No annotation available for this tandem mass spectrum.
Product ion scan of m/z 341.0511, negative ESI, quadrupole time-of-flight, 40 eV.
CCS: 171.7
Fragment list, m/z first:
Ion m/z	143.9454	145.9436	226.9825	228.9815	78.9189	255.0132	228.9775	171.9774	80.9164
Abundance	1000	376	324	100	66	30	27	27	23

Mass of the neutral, [M-H]- basis: 341.0511 + 1.0073 = 342.0584 Da
Elemental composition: C14H19BrN2O3, +1.4 ppm, RDBE 6.
Explained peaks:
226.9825 C8H8BrN2O-, loss of C6H10O2
143.9454 C4H3BrN-, loss of C10H15NO3
78.9189 Br-, loss of C14H18N2O3; bromide
Give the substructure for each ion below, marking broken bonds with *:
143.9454 *c1cc(Br)cn1*
Everything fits 3-[1-(4-bromo-1-ethyl-1H-pyrrol-2-yl)-N-cyclopropylformamido]-2-methylpropanoic acid, C14H19BrN2O3, SMILES CCn1cc(Br)cc1C(=O)N(CC(C)C(=O)O)C1CC1.
